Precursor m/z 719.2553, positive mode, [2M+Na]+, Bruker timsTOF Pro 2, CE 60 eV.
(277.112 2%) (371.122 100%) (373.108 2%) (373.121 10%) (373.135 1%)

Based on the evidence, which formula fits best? C15H22F2N2O3S
